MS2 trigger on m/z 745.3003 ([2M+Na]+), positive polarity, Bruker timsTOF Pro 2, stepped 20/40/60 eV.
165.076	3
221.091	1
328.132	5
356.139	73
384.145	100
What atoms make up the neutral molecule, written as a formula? C17H20FN5O3. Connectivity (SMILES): COC(=O)C1CCN(C(=O)Cn2nnc(-c3ccc(F)c(C)c3)n2)CC1.
